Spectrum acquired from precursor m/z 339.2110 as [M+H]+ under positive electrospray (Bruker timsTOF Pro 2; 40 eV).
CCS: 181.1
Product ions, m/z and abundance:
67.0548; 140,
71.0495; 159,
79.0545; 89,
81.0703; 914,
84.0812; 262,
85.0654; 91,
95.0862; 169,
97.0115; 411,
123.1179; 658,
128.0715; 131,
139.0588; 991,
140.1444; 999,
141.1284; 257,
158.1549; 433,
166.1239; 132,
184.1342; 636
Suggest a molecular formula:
C18H30N2O2S
Top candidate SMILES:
CC(C)CC1(CO)CCCN1C(=O)NCC(C)(C)c1cccs1
